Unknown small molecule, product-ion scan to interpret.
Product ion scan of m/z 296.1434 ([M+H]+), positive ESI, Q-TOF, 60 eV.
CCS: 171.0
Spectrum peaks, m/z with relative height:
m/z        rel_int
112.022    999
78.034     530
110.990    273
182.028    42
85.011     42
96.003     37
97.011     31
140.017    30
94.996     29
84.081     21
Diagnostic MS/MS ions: 84.081 = tetrahydropyridinium (piperidine type). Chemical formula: C14H21N3O2S. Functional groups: amide; secondary amine; piperidine; thiophene. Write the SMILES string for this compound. CNC1CCCN(C(=O)c2ccc(CNC(C)=O)s2)C1.
